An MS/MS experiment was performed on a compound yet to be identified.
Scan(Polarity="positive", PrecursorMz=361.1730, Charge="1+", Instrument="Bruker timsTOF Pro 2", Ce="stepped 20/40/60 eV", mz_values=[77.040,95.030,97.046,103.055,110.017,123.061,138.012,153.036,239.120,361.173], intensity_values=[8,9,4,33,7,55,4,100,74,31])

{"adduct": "[M+H]+", "neutral_mass": "360.1649", "precursor_ion": "C20H23F2N2O2+", "fragments": "239.120 C12H16FN2O2+, 153.036 C8H6FO2+, 138.012 C7H3FO2+", "formula": "C20H22F2N2O2", "rdbe": "10", "groups": "amide; methoxy; tertiary amine; benzene ring; piperazine; aryl fluoride", "name": "1-(5-fluoro-2-methoxybenzoyl)-4-[1-(3-fluorophenyl)ethyl]piperazine", "smiles": "COc1ccc(F)cc1C(=O)N1CCN(C(C)c2cccc(F)c2)CC1"}
